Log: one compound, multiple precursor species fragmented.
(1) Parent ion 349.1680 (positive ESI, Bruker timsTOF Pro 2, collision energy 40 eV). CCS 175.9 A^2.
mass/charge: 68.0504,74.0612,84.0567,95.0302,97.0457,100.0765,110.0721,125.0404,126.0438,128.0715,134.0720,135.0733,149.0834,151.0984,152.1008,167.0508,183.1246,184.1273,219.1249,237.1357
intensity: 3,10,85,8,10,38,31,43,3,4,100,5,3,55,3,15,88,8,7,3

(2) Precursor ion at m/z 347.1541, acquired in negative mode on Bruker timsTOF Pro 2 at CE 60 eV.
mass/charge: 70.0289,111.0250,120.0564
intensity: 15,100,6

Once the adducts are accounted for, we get 348.1607 from 349.1680 as [M+H]+, 348.1614 from 347.1541 as [M-H]-.
Formula: C17H21FN4O3
Fragment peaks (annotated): from the [M-H]- precursor, 120.0564 C6H6N3-, 111.0250 C6H4FO-, 70.0289 C3H4NO-
Assigned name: 3-(4-fluorophenoxy)-1-[(2S,4R)-4-methoxy-2-(3-methyl-1H-1,2,4-triazol-5-yl)pyrrolidin-1-yl]propan-1-one
Translate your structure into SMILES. COC1CC(c2nc(C)n[nH]2)N(C(=O)CCOc2ccc(F)cc2)C1
